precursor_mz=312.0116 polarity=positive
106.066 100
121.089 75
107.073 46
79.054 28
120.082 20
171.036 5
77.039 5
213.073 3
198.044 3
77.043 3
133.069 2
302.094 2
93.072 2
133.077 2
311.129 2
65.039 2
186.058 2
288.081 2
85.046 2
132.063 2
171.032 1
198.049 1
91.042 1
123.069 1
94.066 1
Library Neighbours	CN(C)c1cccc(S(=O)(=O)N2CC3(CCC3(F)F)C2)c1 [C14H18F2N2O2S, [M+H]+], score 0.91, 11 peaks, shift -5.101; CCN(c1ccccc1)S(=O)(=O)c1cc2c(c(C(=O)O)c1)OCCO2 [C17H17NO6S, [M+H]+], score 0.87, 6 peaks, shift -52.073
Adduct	[M+H]+
Candidate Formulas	C9H14NO5PS2 (-2.5 ppm), C10H14ClNO4S2 (-3.1 ppm), C11H10ClN5S2 (-7.4 ppm), C13H5ClF3N3O (-9.6 ppm); 72 CHNOPSFCl formulas within 10 ppm
Formula	C10H14ClNO4S2
Precursor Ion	C10H15ClNO4S2+
Rdbe	4
Smiles	COC(=O)C(NS(=O)(=O)c1ccc(Cl)s1)C(C)C
Name	methyl 2-(5-chlorothiophene-2-sulfonamido)-3-methylbutanoate
Instrument	Bruker timsTOF Pro 2
Collision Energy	stepped 20/40/60 eV
Ccs	171.9
